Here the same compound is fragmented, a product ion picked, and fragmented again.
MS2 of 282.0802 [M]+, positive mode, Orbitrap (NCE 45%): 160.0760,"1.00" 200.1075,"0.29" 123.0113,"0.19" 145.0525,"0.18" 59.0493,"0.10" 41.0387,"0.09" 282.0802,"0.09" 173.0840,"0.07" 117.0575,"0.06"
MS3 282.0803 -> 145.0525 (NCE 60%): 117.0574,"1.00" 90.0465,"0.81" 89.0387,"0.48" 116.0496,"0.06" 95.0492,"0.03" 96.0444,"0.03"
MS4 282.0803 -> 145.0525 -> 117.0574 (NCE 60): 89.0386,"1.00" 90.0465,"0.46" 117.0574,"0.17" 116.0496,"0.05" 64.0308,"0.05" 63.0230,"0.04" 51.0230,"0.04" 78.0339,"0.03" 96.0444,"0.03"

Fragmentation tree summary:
C13H16NO4S+ -(C4H9O3S)-> C9H7NO+ -(CO)-> C8H7N+
{"formula": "C13H16NO4S+", "smiles": "COc1ccc2c(ccc[n+]2CCCS(=O)(=O)O)c1"}
